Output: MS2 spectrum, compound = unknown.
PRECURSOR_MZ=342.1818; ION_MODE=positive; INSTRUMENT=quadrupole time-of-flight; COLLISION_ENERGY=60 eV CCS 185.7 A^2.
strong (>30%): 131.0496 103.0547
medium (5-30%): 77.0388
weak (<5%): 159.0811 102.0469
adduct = [M+H]+
diagnostic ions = 77.0388 = phenyl
formula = C19H23N3O3
rdbe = 10
groups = amide, benzene ring, morpholine
smiles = c1(C)noc(C2C(C)OCCN2C(=O)c2ccc(C3CCC3)cc2)n1
name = (2R,3S)-4-(4-cyclobutylbenzoyl)-2-methyl-3-(3-methyl-1,2,4-oxadiazol-5-yl)morpholine
